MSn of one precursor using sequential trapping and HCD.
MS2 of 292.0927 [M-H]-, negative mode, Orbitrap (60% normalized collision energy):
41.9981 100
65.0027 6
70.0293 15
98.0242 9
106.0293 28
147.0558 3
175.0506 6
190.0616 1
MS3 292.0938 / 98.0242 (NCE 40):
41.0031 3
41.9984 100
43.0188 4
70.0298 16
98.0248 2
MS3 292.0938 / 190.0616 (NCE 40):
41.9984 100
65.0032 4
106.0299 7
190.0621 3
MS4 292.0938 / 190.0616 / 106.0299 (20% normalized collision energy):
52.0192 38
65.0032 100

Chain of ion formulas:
C13H14N3O5-, minus C9H10N2O3 gives C4H4NO2-
C13H14N3O5-, minus C4H6O3 gives C9H8N3O2-
- MolecularFormula: C13H15N3O5
- Propose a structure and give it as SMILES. Cc1cc(C(=O)NCC(C)(O)C(=O)O)c2c(C)noc2n1
